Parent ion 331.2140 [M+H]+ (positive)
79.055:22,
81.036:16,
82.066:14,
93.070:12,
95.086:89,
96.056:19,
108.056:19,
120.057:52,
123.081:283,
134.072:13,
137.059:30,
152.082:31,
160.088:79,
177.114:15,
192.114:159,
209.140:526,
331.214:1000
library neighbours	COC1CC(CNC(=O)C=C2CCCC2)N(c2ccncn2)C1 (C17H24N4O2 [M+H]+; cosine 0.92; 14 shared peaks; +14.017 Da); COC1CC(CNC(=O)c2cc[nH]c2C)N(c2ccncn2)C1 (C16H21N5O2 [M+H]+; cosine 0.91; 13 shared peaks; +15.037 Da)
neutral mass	330.2056
formula	C18H26N4O2
smiles	COC1CC(CNC(=O)C=C2CCCCC2)N(c2ccncn2)C1
instrument	Bruker timsTOF Pro 2
collision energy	stepped 20/40/60 eV
